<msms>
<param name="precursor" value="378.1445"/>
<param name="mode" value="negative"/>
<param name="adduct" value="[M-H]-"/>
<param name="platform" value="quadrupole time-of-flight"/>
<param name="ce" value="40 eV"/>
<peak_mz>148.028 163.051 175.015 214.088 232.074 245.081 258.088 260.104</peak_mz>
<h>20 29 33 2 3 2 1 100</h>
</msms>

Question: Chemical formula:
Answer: C21H21N3O4
Question: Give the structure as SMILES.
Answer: Cn1c(=O)oc2cc(NC(=O)C3CCCN3C(=O)Cc3ccccc3)ccc21
